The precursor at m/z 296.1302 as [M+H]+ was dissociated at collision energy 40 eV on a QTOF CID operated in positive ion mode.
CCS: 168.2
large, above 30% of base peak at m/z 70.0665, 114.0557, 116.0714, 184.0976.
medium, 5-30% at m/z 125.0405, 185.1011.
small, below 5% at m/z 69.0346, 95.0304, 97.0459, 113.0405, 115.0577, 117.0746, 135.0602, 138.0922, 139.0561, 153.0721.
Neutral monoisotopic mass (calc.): 295.1220. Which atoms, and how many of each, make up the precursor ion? C15H19FNO4+. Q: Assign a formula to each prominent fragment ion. 116.0714 C5H10NO2+, 114.0557 C5H8NO2+, 70.0665 C4H8N+. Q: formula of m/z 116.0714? C5H10NO2+. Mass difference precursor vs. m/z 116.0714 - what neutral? C10H9FO2. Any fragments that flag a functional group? 70.0665 = pyrrolinium (proline/pyrrolidine immonium). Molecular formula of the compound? C15H18FNO4. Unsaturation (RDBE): 7. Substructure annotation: carboxylic acid, amide, benzene ring, pyrrolidine, aryl fluoride. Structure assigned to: 1-[4-(3-fluorophenoxy)butanoyl]pyrrolidine-2-carboxylic acid. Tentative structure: O=C(O)C1CCCN1C(=O)CCCOc1cccc(F)c1.
